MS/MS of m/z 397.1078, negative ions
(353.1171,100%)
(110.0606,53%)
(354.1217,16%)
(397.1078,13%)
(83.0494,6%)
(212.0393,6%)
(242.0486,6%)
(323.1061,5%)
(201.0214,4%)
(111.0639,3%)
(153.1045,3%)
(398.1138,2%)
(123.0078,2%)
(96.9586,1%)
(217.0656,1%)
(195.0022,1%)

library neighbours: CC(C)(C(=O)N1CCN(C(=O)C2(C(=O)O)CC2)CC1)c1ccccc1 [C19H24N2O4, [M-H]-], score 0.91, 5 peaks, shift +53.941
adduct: [M-H]-
neutral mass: 398.1148
formula: C17H22N2O7S
precursor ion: C17H21N2O7S-
fragments: 353.1171 C16H21N2O5S-; 242.0486 C10H12NO4S-; 212.0393 C9H10NO3S-; 110.0606 C6H8NO-; 83.0494 C5H7O-
smiles: COc1ccc(OC)c(S(=O)(=O)N2CCN(C(=O)C3(C(=O)O)CC3)CC2)c1
instrument: Bruker timsTOF Pro 2
collision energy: stepped 20/40/60 eV
ccs: 209.2
